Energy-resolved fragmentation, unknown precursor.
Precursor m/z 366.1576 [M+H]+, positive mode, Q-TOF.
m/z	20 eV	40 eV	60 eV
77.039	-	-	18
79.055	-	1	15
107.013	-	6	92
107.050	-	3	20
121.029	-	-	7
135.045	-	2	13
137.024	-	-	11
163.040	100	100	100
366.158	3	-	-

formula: C19H19N5O3
smiles: CC(C)n1nnnc1-c1ccccc1NC(=O)c1cccc2c1OCCO2
